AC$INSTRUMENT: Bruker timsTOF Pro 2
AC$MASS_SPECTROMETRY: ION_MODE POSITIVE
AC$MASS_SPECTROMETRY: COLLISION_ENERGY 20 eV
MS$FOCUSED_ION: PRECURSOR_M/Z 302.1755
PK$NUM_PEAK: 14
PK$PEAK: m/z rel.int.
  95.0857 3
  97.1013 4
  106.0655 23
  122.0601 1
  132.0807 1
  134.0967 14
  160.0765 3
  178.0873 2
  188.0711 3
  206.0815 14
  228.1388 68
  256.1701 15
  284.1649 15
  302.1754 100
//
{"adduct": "[M+H]+", "formula": "C18H23NO3", "smiles": "C1=CCCC(C(=O)Nc2ccc(CC(C)C(=O)O)cc2)CC1"}
